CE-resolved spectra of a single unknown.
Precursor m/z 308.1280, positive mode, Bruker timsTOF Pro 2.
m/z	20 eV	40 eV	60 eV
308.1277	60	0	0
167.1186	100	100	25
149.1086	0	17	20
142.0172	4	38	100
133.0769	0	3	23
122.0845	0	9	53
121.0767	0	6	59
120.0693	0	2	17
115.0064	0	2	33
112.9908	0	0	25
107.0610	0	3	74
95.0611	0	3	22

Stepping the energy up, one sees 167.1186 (C9H15N2O+) lose its lead to 142.0172 (C5H5ClN3+).
Q: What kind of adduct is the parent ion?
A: [M+H]+
Q: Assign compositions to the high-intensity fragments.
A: 167.1186 C9H15N2O+; 142.0172 C5H5ClN3+; 133.0769 C8H9N2+; 122.0845 C7H10N2+; 121.0767 C7H9N2+; 115.0064 C4H4ClN2+; 112.9908 C4H2ClN2+; 107.0610 C6H7N2+
Q: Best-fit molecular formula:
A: C14H18ClN5O
Q: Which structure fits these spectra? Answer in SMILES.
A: Cn1ccnc1C1OCCCC1CNc1ncc(Cl)cn1
Q: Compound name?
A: 5-chloro-N-{[(2R,3S)-2-(1-methyl-1H-imidazol-2-yl)oxan-3-yl]methyl}pyrimidin-2-amine
